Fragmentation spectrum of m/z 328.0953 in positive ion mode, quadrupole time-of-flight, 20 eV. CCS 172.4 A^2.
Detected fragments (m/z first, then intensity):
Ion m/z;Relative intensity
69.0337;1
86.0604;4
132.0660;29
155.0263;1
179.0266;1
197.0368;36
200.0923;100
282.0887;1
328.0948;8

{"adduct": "[M+H]+", "precursor_ion": "C15H19ClNO5+", "fragments": "200.0923 C9H14NO4+; 197.0368 C10H10ClO2+; 132.0660 C5H10NO3+", "formula": "C15H18ClNO5", "groups": "carboxylic acid; amide; benzene ring; morpholine; aryl chloride", "smiles": "O=C(O)C1COCCN1C(=O)CCCOc1ccccc1Cl", "name": "4-[4-(2-chlorophenoxy)butanoyl]morpholine-3-carboxylic acid"}
